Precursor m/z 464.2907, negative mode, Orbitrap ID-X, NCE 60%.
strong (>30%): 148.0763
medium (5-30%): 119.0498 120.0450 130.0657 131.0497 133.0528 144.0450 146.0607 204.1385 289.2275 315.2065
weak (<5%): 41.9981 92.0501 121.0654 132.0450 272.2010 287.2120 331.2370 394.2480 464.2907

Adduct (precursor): [M-H]-. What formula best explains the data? C28H39N3O3. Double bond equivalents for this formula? 11. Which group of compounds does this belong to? Phenylpiperidines. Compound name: JDTic. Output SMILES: c1c(O)ccc2c1CNC(C(=O)NC(CN1CCC(C)(c3cccc(O)c3)C(C)C1)C(C)C)C2.
